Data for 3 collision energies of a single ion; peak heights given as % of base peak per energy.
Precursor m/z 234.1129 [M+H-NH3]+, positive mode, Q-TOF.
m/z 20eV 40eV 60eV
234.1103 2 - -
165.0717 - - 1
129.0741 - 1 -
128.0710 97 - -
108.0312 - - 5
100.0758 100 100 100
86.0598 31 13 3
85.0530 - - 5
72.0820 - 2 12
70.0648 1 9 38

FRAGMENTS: 128.0710 C6H10NO2+, 100.0758 C5H10NO+, 86.0598 C4H8NO+, 72.0820 C4H10N+, 70.0648 C4H8N+
FORMULA: C13H18N2O3
SMILES: NCc1ccc(OCC(=O)N2CCOCC2)cc1
